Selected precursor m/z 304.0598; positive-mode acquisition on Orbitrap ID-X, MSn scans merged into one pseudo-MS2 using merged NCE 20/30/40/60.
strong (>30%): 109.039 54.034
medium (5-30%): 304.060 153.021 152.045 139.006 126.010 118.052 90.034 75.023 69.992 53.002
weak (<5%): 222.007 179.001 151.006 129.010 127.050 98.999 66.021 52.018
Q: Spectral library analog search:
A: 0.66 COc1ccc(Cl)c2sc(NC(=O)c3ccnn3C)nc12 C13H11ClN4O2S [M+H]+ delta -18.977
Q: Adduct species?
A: [M+H]+
Q: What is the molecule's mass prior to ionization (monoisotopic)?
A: 303.0523
Q: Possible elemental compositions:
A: C13H10ClN5O2 (+0.7 ppm), C8H13ClF3N5S (-2.3 ppm), C10H14Cl2F3N3 (+2.8 ppm); 28 CHNOPSFCl formulas within 5 ppm
Q: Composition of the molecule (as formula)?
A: C13H10ClN5O2
Q: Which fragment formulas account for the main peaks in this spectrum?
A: 222.007 C9H5ClN3O2+; 153.021 C7H6ClN2+; 118.052 C7H6N2+; 109.039 C5H5N2O+; 75.023 C6H3+; 66.021 C3H2N2+; 52.018 C3H2N+
Q: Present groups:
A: amide, benzene ring, pyrazole, aryl chloride
Q: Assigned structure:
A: Cn1nccc1C(=O)Nc1nnc(-c2ccccc2Cl)o1
